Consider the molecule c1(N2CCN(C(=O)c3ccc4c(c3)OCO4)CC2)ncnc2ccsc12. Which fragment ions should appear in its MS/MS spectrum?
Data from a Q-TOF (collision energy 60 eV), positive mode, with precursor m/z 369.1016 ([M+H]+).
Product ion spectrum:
> 65.0398 = 0.025 C5H5+
> 121.0289 = 0.499 C7H5O2+
> 149.0240 = 1.000 C8H5O3+
> 151.0330 = 0.049
> 178.0438 = 0.026 C8H8N3S+
> 218.0820 = 0.067 C12H12NO3+
Ion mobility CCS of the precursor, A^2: 186.7
